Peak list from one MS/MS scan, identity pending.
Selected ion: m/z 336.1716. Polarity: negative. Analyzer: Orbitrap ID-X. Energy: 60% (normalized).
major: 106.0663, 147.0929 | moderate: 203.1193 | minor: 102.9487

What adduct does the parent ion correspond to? [M-H]-
Neutral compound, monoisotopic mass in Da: 337.1790
Annotated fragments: 203.1193 C12H15N2O-, 147.0929 C9H11N2-, 106.0663 C7H8N-
Q: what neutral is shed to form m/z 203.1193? C8H7NO
Top-ranked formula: C20H23N3O2
SMILES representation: CCC(=O)N1CCCc2ccc(NC(=O)Nc3cccc(C)c3)cc21
